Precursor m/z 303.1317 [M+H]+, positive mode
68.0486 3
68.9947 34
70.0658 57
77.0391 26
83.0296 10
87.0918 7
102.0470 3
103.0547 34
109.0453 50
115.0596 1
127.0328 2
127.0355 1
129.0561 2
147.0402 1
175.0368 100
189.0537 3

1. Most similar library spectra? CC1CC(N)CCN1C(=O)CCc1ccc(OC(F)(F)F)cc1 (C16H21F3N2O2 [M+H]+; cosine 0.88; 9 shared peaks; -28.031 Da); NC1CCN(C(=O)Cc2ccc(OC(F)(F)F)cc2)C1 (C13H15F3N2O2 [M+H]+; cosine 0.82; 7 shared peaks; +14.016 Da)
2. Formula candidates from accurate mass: C14H17F3N2O2 (+0.7 ppm), C16H21ClF2O (-1.6 ppm), C17H19FN2S (-2.9 ppm); 37 CHNOPSFCl formulas within 10 ppm
3. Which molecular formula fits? C14H17F3N2O2
4. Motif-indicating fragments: 77.0391 = phenyl; 70.0658 = pyrrolinium (proline/pyrrolidine immonium)
5. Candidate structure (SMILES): NC1CCN(C(=O)CCc2ccc(OC(F)(F)F)cc2)C1
6. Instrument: Bruker timsTOF Pro 2
7. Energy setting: 60 eV
8. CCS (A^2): 164.2
